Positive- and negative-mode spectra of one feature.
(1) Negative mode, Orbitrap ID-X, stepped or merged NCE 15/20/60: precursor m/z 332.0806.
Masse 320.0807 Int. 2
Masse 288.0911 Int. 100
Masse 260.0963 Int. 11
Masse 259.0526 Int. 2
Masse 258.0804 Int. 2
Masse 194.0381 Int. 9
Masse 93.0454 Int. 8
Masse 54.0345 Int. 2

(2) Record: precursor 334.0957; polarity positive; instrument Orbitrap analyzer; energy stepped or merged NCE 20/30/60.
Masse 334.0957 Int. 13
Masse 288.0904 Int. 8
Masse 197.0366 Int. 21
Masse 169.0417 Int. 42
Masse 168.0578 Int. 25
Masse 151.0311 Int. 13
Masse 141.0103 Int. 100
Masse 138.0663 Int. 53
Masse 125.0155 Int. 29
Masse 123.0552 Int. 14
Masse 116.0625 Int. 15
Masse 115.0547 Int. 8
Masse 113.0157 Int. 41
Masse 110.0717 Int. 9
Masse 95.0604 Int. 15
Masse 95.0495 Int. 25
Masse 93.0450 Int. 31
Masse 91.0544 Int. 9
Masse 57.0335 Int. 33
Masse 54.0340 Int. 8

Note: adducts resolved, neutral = 333.0879 from 332.0806 as [M-H]-; 333.0884 from 334.0957 as [M+H]+.
formula	C16H16ClN3O3
fragments	from the [M-H]- precursor, 288.0911 C15H15ClN3O-, 260.0963 C14H15ClN3-, 194.0381 C10H9ClNO-, 93.0454 C5H5N2-
smiles	CCC(NC(=O)c1ccnc(C)n1)(C(=O)O)c1ccc(Cl)cc1
